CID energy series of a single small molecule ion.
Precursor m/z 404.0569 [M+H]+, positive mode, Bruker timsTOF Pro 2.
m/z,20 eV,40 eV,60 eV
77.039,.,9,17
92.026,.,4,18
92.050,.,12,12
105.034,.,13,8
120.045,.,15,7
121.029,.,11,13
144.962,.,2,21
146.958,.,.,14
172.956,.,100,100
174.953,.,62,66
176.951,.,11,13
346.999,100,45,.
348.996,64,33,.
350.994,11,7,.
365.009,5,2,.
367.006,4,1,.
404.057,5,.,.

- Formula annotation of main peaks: 346.999 C16H9Cl2N2O3+, 144.962 C6H3Cl2+, 121.029 C7H5O2+, 120.045 C7H6NO+, 105.034 C7H5O+, 92.050 C6H6N+, 77.039 C6H5+
- Which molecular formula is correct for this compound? C19H15Cl2N3O3
- Proposed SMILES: O=C(NC1CC1)c1cccc(OCc2nnc(-c3ccc(Cl)cc3Cl)o2)c1
- Common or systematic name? N-cyclopropyl-3-{[5-(2,4-dichlorophenyl)-1,3,4-oxadiazol-2-yl]methoxy}benzamide
